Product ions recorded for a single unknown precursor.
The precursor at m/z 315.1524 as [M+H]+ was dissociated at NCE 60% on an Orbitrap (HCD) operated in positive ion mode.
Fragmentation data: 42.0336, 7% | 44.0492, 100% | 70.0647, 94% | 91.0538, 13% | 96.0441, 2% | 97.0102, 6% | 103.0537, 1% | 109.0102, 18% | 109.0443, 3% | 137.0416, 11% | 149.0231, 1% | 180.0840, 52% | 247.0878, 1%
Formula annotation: C18H22N2OS. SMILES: O=C(CN1CCC(c2cccs2)CC1)NCc1ccccc1.
